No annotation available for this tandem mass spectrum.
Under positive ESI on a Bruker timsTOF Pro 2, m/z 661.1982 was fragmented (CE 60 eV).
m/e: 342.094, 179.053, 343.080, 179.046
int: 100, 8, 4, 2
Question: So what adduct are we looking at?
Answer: [2M+Na]+
Question: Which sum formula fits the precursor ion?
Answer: C34H36F2N2NaO4S2+
Question: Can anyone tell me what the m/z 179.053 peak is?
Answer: C10H11OS+
Question: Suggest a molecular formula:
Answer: C17H18FNO2S
Question: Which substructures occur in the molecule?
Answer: amide; methoxy; benzene ring; thiophene; aryl fluoride
Question: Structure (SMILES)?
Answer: COc1cccc(F)c1NC(=O)c1cc2c(s1)CCC(C)C2
